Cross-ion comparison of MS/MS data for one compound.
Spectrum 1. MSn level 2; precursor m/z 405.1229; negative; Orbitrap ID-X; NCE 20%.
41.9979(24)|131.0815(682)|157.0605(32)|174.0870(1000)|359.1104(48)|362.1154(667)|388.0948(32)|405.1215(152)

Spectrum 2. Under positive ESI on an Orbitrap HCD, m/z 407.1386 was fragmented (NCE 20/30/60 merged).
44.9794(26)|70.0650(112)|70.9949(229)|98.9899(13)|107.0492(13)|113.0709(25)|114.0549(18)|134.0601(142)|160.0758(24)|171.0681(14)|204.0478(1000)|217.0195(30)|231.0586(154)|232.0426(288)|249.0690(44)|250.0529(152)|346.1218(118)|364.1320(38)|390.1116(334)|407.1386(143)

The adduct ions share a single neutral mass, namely 406.1302 from 405.1229 as [M-H]-, 406.1313 from 407.1386 as [M+H]+.
Predicted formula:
C18H22N4O5S
Main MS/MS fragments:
from the [M-H]- precursor, 388.0948 C18H18N3O5S-; 362.1154 C17H20N3O4S-; 174.0870 C6H12N3O3-; 157.0605 C6H9N2O3-; 131.0815 C5H11N2O2-
Write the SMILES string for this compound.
COc1ccccc1-c1nc(CC(=O)NC(CCCNC(N)=O)C(=O)O)cs1
